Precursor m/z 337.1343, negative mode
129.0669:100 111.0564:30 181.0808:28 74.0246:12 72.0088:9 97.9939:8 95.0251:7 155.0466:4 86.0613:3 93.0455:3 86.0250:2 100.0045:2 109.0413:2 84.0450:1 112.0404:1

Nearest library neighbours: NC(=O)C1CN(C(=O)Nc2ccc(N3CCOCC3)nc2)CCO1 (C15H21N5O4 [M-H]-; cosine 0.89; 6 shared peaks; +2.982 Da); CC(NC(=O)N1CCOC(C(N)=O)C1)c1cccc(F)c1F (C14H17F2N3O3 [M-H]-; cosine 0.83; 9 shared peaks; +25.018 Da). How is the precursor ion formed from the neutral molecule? [M-H]-. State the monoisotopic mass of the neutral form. 338.1413. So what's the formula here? C15H22N4O3S. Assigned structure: NC(=O)C1CN(C(=O)Nc2ncc(C3CCCCC3)s2)CCO1. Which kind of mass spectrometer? Bruker timsTOF Pro 2. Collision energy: 40 eV. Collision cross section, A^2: 187.6.
